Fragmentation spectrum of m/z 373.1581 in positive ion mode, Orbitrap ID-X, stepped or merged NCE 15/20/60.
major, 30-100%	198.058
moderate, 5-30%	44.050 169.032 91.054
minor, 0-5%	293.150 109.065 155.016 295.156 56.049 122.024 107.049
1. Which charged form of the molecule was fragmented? [M+H]+
2. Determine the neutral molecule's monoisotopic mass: 372.1508
3. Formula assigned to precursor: C20H25N2O3S+
4. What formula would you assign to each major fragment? 198.058 C9H12NO2S+, 169.032 C8H9O2S+, 91.054 C7H7+, 44.050 C2H6N+
5. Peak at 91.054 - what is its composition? C7H7+
6. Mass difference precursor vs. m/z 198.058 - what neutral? C11H13NO
7. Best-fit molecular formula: C20H24N2O3S
8. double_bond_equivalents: 10
9. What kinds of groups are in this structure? urea; benzene ring
10. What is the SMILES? CC(CCc1ccccc1)NC(=O)N1CCS(=O)(=O)c2ccccc2C1
